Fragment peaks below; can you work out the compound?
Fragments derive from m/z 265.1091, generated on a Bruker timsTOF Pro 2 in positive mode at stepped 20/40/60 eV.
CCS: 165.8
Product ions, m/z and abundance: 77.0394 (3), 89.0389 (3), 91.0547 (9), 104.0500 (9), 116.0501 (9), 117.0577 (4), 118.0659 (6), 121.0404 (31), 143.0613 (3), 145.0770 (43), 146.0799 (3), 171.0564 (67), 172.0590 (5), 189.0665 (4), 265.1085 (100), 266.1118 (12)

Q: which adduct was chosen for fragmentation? [M+H]+. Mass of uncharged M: 264.1011. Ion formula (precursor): C15H13N4O+. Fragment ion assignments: 171.0564 C10H7N2O+, 145.0770 C9H9N2+, 143.0613 C9H7N2+, 121.0404 C6H5N2O+, 77.0394 C6H5+. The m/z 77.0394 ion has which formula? C6H5+. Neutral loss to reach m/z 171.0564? C5H6N2. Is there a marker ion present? 77.0394 = phenyl. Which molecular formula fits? C15H12N4O. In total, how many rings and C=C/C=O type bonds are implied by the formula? 12. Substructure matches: amide, benzene ring, pyridine, imidazole. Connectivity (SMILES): O=C(Nc1cccnc1)c1cn(-c2ccccc2)cn1.
